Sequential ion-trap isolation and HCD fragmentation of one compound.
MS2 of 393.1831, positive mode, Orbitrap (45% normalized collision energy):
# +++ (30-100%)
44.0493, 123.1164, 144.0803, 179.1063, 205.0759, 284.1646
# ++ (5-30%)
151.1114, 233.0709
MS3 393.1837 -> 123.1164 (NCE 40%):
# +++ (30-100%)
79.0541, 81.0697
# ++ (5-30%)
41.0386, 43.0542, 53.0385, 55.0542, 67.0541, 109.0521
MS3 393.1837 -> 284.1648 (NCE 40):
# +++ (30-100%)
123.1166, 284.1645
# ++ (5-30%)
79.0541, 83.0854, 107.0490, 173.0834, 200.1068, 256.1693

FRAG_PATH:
C20H29N2O4S+ -(C11H14N2O4S)-> C9H15+
C20H29N2O4S+ -(C2H7NO2S)-> C18H22NO2+
Question: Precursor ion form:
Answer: [M+H]+
Question: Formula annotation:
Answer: C20H28N2O4S
Question: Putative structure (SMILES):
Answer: C12(C(=O)Nc3cc(S(=O)(=O)N(C)C)ccc3C)CCC(C)(C(=O)C1)C2(C)C
